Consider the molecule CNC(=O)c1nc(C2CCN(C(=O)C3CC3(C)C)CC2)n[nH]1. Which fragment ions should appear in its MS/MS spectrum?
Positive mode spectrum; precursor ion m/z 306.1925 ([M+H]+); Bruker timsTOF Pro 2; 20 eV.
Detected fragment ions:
mz,intensity
97.0653,128
210.1355,999
236.1151,83
306.1937,225
Collision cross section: 178.6
